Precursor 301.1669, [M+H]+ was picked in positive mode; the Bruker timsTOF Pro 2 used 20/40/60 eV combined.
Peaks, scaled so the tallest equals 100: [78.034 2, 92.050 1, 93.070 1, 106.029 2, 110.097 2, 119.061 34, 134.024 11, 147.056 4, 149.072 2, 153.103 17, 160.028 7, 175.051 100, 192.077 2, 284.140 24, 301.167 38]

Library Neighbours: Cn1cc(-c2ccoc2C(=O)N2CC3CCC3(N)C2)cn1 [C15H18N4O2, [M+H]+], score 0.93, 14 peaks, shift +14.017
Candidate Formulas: C13H21FN4O3 (-0.5 ppm), C16H20N4O2 (+3.3 ppm), C16H28OS2 (+4.9 ppm), C13H26F2O3S (+8.5 ppm), C11H18F2N8 (-8.7 ppm); 24 CHNOPSFCl formulas within 10 ppm
Formula: C16H20N4O2
Neutral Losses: H3N (ammonia) to 284.140
Smiles: n1(C)cc(-c2ccoc2C(=O)N2CC3CCCC3(N)C2)cn1
